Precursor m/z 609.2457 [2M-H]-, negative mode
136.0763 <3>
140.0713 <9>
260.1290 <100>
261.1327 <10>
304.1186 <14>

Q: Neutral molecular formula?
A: C16H19NO5
Q: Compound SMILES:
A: COCc1cc(NC(=O)C2CC3CCC2O3)cc(C(=O)O)c1
Q: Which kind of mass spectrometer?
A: Bruker timsTOF Pro 2
Q: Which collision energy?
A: 60 eV
Q: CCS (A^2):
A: 257.6
